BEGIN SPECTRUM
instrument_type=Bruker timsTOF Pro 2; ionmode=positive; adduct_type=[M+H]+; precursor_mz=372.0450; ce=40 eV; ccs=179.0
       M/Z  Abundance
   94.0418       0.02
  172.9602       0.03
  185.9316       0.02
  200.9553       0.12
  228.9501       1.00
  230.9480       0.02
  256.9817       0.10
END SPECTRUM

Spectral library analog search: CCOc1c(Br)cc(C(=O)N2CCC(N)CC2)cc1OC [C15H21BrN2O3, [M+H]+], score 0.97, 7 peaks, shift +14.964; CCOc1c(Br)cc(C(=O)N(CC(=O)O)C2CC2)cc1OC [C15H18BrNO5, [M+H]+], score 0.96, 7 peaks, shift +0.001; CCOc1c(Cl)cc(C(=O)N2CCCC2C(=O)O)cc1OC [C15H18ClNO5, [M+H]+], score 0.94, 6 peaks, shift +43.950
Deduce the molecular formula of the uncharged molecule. C15H18BrNO5
Which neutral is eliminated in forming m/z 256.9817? C5H9NO2
Annotation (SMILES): O(C)c1cc(C(=O)N2CCC(C(=O)O)C2)cc(Br)c1OCC
